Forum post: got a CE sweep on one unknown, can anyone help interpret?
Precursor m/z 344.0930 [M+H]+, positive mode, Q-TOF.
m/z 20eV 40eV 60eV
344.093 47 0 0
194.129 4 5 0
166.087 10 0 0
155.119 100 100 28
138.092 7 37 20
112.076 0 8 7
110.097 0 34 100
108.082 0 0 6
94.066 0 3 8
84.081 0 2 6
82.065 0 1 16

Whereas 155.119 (C8H15N2O+) is the most intense fragment under gentle conditions, 110.097 (C7H12N+) prevails under harsh ones.
Q: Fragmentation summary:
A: 155.119 C8H15N2O+; 138.092 C8H12NO+; 110.097 C7H12N+; 82.065 C5H8N+
Q: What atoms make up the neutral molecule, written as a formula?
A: C15H19Cl2N3O2
Q: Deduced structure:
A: C(=O)(Nc1cc(Cl)ccc1Cl)C(C)N1CCCC(C(N)=O)C1
Q: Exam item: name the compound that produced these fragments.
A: 1-{1-[(2,5-dichlorophenyl)carbamoyl]ethyl}piperidine-3-carboxamide
